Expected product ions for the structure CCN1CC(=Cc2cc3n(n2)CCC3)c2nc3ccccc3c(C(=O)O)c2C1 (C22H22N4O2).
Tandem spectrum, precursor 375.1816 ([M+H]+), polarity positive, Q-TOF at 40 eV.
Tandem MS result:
-----
286.134 / 100
121.076 / 68
267.113 / 62
288.149 / 48
210.116 / 40
330.124 / 32
181.077 / 31
209.108 / 26
-----
Collision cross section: 197.6
